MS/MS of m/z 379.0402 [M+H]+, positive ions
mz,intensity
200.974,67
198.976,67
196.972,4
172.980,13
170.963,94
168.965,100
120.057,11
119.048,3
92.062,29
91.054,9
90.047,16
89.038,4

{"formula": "C15H15BrN4O3", "groups": "methoxy; benzene ring; imidazole; pyrimidine; aryl bromide", "smiles": "COc1ccc(Br)cc1Cn1cnc2c1c(=O)n(C)c(=O)n2C", "instrument": "Bruker timsTOF Pro 2", "collision_energy": "40 eV", "ccs": "180.2"}
